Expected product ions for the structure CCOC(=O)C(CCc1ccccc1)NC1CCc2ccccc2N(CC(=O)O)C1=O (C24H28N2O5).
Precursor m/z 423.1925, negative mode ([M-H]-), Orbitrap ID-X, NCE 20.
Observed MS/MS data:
Major (over 30%): 174.092 [C11H12NO-],423.191 [C24H27N2O5-]
Moderate (5 to 30%): 231.077 [C12H11N2O3-],218.082 [C12H12NO3-],333.160 [C21H21N2O2-],91.055 [C7H7-],229.097 [C13H13N2O2-],305.166 [C20H21N2O-]
Minor (up to 5%): 172.076 [C11H10NO-],315.149 [C21H19N2O-],349.155 [C21H21N2O3-],130.066 [C9H8N-]
